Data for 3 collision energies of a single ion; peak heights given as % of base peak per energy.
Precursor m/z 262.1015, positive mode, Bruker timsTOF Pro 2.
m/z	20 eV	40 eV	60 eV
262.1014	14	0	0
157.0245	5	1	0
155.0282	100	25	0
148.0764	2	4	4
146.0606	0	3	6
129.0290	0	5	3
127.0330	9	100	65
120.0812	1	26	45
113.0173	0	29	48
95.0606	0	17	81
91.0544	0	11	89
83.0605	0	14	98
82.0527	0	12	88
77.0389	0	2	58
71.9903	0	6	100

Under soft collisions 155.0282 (C6H7N2OS+) leads; under hard collisions 71.9903 (C2H2NS+) leads.
Precursor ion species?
[M+H]+
What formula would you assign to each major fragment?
155.0282 C6H7N2OS+, 127.0330 C5H7N2S+, 120.0812 C8H10N+, 113.0173 C4H5N2S+, 91.0544 C7H7+, 83.0605 C4H7N2+, 82.0527 C4H6N2+, 77.0389 C6H5+
Based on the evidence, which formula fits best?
C13H15N3OS
Q: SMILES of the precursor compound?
CN(C(=O)CSc1nccn1C)c1ccccc1
Exam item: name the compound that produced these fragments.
N-methyl-2-[(1-methyl-1H-imidazol-2-yl)sulfanyl]-N-phenylacetamide
